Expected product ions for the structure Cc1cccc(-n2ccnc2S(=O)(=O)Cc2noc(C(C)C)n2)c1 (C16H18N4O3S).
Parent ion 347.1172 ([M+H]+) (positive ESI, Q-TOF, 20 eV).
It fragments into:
+++, over 30% | 223.054 [C10H11N2O2S+], 347.118 [C16H19N4O3S+]
++, 5 to 30% | 159.092 [C10H11N2+], 205.044 [C10H9N2OS+], 277.076 [C12H13N4O2S+]
+, up to 5% | 177.048 [C9H9N2S+], 196.087, 283.156
